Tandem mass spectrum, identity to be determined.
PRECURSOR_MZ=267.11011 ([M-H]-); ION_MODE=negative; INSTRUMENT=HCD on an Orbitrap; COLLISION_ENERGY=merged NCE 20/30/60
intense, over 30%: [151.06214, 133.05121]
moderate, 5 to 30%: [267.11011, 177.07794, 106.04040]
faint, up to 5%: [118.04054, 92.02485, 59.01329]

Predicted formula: C11H16N4O4
What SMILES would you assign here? OCC1OC(n2cnc3c2NC=NCC3O)CC1O
Putative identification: pentostatin
Known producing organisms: Streptomyces antibioticus, Aspergillus nidulans
